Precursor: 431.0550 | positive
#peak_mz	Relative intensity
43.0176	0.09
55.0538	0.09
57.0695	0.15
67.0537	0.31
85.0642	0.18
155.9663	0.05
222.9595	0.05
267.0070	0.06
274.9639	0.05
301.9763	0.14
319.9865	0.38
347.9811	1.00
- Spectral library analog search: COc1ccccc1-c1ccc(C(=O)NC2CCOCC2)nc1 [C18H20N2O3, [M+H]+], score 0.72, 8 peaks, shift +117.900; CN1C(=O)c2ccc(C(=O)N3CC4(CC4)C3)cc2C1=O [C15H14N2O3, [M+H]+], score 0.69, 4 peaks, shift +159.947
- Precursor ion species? [M+H]+
- Identify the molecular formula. C17H14ClF3N4O2S
- From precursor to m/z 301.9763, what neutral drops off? C6H11NO2
- Double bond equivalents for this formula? 11
- Any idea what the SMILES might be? O=C(NCC1CCCO1)c1nn2c(C(F)(F)F)cc(-c3cccs3)nc2c1Cl
- MS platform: Orbitrap ID-X
- CE: NCE 60
